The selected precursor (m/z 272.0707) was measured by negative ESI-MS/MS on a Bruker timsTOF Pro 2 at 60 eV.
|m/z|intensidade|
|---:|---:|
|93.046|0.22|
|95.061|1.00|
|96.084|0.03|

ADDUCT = [M-H]-
FORMULA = C10H15N3O4S
SMILES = Cc1c(S(=O)(=O)N2CCCC2C(=O)O)cnn1C
